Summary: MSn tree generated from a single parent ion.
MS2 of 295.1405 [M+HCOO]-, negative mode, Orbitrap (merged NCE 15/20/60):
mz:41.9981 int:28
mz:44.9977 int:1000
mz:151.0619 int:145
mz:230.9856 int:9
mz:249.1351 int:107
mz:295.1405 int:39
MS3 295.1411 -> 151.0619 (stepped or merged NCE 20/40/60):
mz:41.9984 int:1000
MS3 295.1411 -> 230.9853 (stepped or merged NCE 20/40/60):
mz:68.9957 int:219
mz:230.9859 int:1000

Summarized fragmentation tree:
C13H19N4O4- -(C7H12O3)-> C6H7N4O-
{"formula": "C12H18N4O2", "smiles": "O=C(NCCC1(O)CCC1)NCc1cccnn1"}
